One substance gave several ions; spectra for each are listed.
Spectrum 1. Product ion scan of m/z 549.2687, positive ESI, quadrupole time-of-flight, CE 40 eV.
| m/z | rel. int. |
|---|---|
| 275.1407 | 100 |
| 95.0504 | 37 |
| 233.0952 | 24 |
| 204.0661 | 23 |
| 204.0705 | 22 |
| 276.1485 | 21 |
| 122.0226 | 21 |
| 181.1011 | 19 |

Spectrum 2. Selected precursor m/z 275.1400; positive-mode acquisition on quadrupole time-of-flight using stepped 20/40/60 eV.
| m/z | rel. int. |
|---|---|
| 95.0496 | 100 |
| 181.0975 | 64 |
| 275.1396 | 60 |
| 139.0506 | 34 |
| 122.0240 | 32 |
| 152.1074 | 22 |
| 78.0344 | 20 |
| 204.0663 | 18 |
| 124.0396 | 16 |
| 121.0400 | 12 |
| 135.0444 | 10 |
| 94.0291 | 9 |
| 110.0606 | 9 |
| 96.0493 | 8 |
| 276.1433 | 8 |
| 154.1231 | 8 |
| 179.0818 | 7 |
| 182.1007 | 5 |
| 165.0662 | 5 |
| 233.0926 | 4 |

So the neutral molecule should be 274.1307 from 549.2687 as [2M+H]+, 274.1327 from 275.1400 as [M+H]+.
formula	C15H18N2O3
fragments	from the [2M+H]+ precursor, 275.1407 C15H19N2O3+, 122.0226 C6H4NO2+, 95.0504 C6H7O+
smiles	Cc1ccc(CN(C(=O)c2ccc(O)nc2)C(C)C)o1
name	6-hydroxy-N-[(5-methylfuran-2-yl)methyl]-N-(propan-2-yl)pyridine-3-carboxamide
